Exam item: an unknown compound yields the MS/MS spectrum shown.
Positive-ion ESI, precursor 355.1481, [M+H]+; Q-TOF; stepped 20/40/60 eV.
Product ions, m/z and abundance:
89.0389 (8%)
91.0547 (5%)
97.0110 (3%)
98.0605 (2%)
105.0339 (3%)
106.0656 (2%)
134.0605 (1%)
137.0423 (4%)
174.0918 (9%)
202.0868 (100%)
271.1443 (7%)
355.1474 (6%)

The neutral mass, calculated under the [M+H]+ assumption, is 355.1481 - 1.0073 = 354.1408 Da.
Within 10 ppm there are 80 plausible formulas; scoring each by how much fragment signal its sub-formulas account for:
C13H22N8S2 -0.2 ppm, 100%
C17H23FN2O3S -1.5 ppm, 100%
C20H22N2O2S +1.8 ppm, 100%
C15H23ClN6S +4.2 ppm, 100%
C17H20F2N2O4 +4.8 ppm, 100%
Coverage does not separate C20H22N2O2S from C13H22N8S2; the formula is C20H22N2O2S (+1.8 ppm, RDBE 11).
With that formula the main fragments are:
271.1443 C16H19N2O2+, loss of C4H4S
202.0868 C12H12NO2+, loss of C8H11NS
174.0918 C11H12NO+, loss of C9H11NOS
137.0423 C8H9S+, loss of C12H14N2O2
91.0547 C7H7+, loss of C13H16N2O2S; benzyl/tropylium
89.0389 C7H5+, loss of C13H18N2O2S
Here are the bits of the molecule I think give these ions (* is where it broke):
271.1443 *C1CCCN1C(=O)c1ccc(CN2CCCC2=O)cc1
202.0868 *C(=O)c1ccc(CN2CCCC2=O)cc1
174.0918 *c1ccc(CN2CCCC2=O)cc1
137.0423 *CCCC(*)c1cccs1
Solution: 1-({4-[2-(thiophen-2-yl)pyrrolidine-1-carbonyl]phenyl}methyl)pyrrolidin-2-one (C20H22N2O2S), SMILES O=C1CCCN1Cc1ccc(C(=O)N2CCCC2c2cccs2)cc1.
